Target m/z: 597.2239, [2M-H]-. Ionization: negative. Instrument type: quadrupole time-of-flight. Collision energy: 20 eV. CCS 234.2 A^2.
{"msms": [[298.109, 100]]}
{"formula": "C17H17NO4"}
